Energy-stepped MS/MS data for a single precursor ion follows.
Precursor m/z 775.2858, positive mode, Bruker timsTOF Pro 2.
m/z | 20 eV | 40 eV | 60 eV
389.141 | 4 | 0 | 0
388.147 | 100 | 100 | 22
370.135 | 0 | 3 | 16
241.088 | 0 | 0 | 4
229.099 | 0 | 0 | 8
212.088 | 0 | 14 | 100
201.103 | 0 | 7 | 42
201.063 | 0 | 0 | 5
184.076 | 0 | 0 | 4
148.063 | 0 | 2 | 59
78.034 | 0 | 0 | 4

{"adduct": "[2M+H]+", "formula": "C20H19F2N3O3", "name": "5-({1-[4-(difluoromethoxy)phenyl]-2-oxopiperidin-3-yl}amino)-2,3-dihydro-1H-indol-2-one", "smiles": "O=C1Cc2cc(NC3CCCN(c4ccc(OC(F)F)cc4)C3=O)ccc2N1"}
